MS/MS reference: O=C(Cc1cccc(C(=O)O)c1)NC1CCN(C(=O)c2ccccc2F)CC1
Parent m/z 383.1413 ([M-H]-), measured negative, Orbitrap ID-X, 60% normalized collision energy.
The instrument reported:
41.998|0.083 CNO-; 91.055|1.000 C7H7-; 116.050|0.042 C8H6N-; 117.034|0.206 C8H5O-; 135.045|0.581 C8H7O2-; 145.040|0.549; 263.082|0.093
